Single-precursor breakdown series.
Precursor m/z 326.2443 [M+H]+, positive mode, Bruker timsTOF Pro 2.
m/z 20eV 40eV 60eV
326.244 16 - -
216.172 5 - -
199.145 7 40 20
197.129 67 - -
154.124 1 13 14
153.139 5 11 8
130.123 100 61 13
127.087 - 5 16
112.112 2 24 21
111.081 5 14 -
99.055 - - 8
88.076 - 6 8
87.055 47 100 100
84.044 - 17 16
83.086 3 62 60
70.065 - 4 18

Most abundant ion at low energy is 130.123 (C7H16NO+); at high energy it is 87.055 (C3H7N2O+).
Give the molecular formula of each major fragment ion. 199.145 C10H19N2O2+, 197.129 C10H17N2O2+, 154.124 C9H16NO+, 153.139 C9H17N2+, 130.123 C7H16NO+, 127.087 C6H11N2O+, 112.112 C7H14N+, 111.081 C7H11O+
Molecular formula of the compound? C17H31N3O3
Assigned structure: CCC1CN(C(=O)NCCNC(=O)CC2CCCC2)CC(C)O1
What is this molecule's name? 2-cyclopentyl-N-{2-[(2-ethyl-6-methylmorpholine-4-carbonyl)amino]ethyl}acetamide
